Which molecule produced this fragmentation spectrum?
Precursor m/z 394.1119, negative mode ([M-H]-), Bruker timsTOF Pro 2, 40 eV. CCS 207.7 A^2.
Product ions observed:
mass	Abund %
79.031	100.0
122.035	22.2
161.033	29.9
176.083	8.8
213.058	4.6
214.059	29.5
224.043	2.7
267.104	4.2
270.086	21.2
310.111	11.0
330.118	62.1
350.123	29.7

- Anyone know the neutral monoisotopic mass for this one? 395.1205
- Note: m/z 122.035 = C5H4N3O-
- From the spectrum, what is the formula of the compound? C17H16F3N5O3
- Structure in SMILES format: O=C(O)c1cnc(C(=O)NC2CCN(c3ccc(C(F)(F)F)cn3)CC2)cn1
